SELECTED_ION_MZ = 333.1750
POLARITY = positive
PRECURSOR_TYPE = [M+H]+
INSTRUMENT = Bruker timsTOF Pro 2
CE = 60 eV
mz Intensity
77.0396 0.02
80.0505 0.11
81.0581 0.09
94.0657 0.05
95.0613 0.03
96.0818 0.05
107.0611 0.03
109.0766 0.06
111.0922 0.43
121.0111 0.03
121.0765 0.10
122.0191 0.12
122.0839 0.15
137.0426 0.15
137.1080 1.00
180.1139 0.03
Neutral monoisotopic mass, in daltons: 332.1671
Formulas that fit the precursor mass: C13H27ClF2N2O3 (-0.3 ppm), C17H24N4OS (+1.9 ppm), C16H28O5S (+6.0 ppm), C21H26ClF (-9.0 ppm); 35 CHNOPSFCl formulas within 10 ppm
Top-ranked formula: C17H24N4OS
Loss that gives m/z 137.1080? C9H12N2OS
Sum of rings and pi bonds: 8
Functional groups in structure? urea, thioether, benzene ring, pyrazole
Give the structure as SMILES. CSc1ccc(CNC(=O)NC(C)c2c(C)nn(C)c2C)cc1
